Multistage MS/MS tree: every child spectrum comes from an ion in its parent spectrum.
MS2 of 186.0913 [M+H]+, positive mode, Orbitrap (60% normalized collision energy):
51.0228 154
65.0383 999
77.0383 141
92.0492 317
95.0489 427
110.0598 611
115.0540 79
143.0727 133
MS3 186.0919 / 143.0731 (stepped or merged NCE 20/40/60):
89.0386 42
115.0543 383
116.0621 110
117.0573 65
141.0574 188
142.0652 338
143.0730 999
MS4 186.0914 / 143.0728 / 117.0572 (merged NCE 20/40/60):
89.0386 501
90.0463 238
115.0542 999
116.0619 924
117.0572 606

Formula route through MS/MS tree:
C12H12NO+, minus C2H3O gives C10H9N+, minus C2H2 gives C8H7N+
FORMULA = C12H11NO
CLASS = Organoheterocyclic compounds > Pyridines and derivatives > Hydropyridines
SMILES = Cc1ccc(=O)n(-c2ccccc2)c1
NAME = Pirfenidone
